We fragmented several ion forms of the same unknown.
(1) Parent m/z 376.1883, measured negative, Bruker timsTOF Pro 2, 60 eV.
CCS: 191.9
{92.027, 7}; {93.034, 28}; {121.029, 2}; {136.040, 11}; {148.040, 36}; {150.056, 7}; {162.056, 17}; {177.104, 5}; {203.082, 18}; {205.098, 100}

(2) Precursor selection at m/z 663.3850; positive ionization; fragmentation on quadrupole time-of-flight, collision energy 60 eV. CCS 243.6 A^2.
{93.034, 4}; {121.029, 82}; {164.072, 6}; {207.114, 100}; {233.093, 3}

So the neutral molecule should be 331.1901 from 376.1883 as [M+HCOO]-, 331.1889 from 663.3850 as [2M+H]+.
State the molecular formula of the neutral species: C18H25N3O3
What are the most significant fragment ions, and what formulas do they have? from the [M+HCOO]- precursor, 205.098 C11H13N2O2-; 203.082 C11H11N2O2-; 162.056 C9H8NO2-; 148.040 C8H6NO2-; 93.034 C6H5O-
Give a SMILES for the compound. C1CCC(CNC(=O)N2CCN(C(=O)c3cccc(O)c3)CC2)C1
